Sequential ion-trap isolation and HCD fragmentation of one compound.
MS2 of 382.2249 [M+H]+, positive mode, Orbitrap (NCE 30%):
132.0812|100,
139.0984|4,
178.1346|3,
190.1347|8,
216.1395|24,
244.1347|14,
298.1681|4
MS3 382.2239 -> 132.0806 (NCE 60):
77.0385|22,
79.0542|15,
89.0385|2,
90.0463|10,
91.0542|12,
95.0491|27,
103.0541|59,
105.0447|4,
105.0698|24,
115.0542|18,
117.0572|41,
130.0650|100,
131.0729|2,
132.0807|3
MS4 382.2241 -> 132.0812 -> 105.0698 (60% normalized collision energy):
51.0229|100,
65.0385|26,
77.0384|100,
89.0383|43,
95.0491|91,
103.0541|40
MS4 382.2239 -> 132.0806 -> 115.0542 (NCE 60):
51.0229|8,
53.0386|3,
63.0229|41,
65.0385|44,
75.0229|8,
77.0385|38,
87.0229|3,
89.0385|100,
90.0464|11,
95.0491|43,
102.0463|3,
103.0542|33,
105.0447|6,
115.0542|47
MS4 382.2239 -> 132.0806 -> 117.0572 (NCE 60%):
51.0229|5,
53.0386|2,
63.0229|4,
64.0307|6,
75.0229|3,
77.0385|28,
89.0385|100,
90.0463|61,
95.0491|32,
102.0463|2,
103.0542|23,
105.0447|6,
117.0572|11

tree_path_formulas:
C21H28N5O2+ -(C12H18N4O2)-> C9H10N+ -(CHN)-> C8H9+
C21H28N5O2+ -(C12H18N4O2)-> C9H10N+ -(H3N)-> C9H7+
C21H28N5O2+ -(C12H18N4O2)-> C9H10N+ -(CH3)-> C8H7N+
Q: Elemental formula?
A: C21H27N5O2
Q: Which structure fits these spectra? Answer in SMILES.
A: Cc1nnc2n1CCN(C(=O)C1Cc3ccccc3CN1C(=O)CC(C)C)C2
